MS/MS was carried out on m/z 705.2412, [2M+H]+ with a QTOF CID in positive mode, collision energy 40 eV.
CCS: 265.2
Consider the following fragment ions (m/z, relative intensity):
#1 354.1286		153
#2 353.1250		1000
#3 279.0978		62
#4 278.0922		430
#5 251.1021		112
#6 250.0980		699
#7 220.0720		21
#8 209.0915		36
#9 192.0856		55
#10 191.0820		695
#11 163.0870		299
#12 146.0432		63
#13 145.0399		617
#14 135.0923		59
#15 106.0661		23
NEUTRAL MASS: 352.1172
FORMULA: C18H16N4O4
FRAGMENTS: 353.1250 C18H17N4O4+; 278.0922 C16H12N3O2+; 250.0980 C15H12N3O+; 209.0915 C10H13N2O3+; 191.0820 C10H11N2O2+; 163.0870 C9H11N2O+; 145.0399 C8H5N2O+; 135.0923 C8H11N2+
SMILES: O=C(O)CNC(=O)Cc1ccc(NC(=O)c2n[nH]c3ccccc23)cc1
